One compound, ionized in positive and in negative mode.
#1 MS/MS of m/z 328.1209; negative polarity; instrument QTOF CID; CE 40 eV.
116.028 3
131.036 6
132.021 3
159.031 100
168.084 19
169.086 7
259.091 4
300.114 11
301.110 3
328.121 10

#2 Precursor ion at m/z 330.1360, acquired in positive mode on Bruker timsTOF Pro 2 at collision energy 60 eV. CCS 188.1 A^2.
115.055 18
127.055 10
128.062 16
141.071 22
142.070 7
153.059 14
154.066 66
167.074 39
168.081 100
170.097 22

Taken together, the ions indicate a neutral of 329.1282 from 328.1209 as [M-H]-, 329.1287 from 330.1360 as [M+H]+.
formula	C19H15N5O
fragments	from the [M+H]+ precursor, 170.097 C12H12N+, 168.081 C12H10N+, 167.074 C12H9N+, 154.066 C11H8N+, 153.059 C11H7N+
smiles	Cc1ccc(-c2cncc(C(=O)Nc3cnc4[nH]ncc4c3)c2)cc1
name	5-(4-methylphenyl)-N-{1H-pyrazolo[3,4-b]pyridin-5-yl}pyridine-3-carboxamide
